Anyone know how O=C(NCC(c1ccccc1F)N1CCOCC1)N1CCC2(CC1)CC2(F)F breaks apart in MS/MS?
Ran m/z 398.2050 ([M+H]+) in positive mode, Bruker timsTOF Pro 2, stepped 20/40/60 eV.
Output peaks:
strong (>30%): 111.0610 [C7H8F+] 174.0735 311.1373 [C16H18F3N2O+] 398.2058 [C20H27F3N3O2+]
medium (5-30%): 91.0546 [C7H7+] 109.0454 [C7H6F+] 251.1197 [C13H16FN2O2+]
weak (<5%): 146.0411 [C6H6F2NO+]
